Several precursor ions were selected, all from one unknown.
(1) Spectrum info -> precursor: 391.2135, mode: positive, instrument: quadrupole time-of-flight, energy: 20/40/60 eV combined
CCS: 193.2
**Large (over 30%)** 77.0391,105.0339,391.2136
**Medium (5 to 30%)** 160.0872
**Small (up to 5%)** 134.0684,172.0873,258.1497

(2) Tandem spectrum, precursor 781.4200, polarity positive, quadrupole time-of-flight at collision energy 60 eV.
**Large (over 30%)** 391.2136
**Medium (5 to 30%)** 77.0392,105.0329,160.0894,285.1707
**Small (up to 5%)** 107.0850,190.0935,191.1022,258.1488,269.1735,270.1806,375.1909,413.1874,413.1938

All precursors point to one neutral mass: 390.2062 from 391.2135 as [M+H]+, 390.2064 from 781.4200 as [2M+H]+.
FORMULA	C23H26N4O2
FRAGMENTS	from the [2M+H]+ precursor, 391.2136 C23H27N4O2+; 285.1707 C16H21N4O+; 107.0850 C8H11+; 105.0329 C7H5O+; 77.0392 C6H5+
SMILES	Cc1ccc(C#N)c(NC2CCOC2C2CCN(C(=O)c3ccccc3)CC2)n1
